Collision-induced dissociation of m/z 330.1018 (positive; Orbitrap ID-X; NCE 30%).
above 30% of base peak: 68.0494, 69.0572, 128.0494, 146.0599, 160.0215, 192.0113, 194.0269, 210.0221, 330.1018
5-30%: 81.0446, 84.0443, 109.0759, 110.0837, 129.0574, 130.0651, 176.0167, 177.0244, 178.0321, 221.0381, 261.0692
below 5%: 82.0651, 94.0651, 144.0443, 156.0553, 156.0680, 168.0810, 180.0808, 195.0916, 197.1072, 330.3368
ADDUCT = [M+H]+
FORMULA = C15H15N5O2S
SMILES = O=S(=O)(c1cccc2cccnc12)N1CCC(n2ccnn2)C1
